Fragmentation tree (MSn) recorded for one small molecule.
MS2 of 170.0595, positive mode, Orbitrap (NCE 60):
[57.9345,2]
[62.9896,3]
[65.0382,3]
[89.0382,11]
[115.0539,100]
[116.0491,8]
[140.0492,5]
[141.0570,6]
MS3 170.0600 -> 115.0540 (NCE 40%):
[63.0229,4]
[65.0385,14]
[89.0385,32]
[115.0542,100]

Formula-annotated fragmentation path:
C11H8NO+ -(C2HNO)-> C9H7+
What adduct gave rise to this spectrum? [M+H-H2O]+. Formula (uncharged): C11H9NO2. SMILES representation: Cc1ccc2cccc(C(=O)O)c2n1.
